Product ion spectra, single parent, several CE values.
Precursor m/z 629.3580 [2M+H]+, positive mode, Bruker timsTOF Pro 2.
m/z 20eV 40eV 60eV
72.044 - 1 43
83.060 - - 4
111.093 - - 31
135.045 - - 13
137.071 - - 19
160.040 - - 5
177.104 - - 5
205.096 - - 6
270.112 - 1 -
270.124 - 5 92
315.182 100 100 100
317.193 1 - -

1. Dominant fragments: 315.182 C17H23N4O2+, 270.124 C15H16N3O2+, 137.071 C7H9N2O+, 111.093 C6H11N2+, 72.044 C3H6NO+
2. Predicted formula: C17H22N4O2
3. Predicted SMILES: CCc1cc(C(=O)Nc2ccc(C(=O)N(C)C)c(C)c2)n(C)n1
4. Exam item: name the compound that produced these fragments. N-[4-(dimethylcarbamoyl)-3-methylphenyl]-3-ethyl-1-methyl-1H-pyrazole-5-carboxamide
